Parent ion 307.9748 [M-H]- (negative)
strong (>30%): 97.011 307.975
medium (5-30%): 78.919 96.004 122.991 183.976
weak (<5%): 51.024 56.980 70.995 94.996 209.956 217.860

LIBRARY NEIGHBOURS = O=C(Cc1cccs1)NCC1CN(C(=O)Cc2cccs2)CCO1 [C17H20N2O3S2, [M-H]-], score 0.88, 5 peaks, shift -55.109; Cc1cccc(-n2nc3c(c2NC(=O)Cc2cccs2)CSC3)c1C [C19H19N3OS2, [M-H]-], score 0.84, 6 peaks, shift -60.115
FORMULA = C13H12BrNOS
PRECURSOR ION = C13H11BrNOS-
FRAGMENTS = 183.976 C7H7BrN-, 122.991 C6H3OS-, 97.011 C5H5S-, 96.004 C5H4S-, 94.996 C5H3S-, 78.919 Br-
DIAGNOSTIC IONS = 78.919 = bromide
SMILES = s1cccc1CC(=O)Nc1ccc(Br)c(C)c1
INSTRUMENT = Orbitrap ID-X
COLLISION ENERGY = merged NCE 20/30/60
